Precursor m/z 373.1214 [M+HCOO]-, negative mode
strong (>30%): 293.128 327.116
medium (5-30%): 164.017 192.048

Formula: C18H20N2O2S
Neutral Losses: CH2O2 (formic acid from the adduct) to 327.116
Rdbe: 10
Smiles: c1(NC(=O)CSCC(=O)Nc2ccccc2)ccc(C)cc1C
Instrument: Orbitrap ID-X
Collision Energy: NCE 20
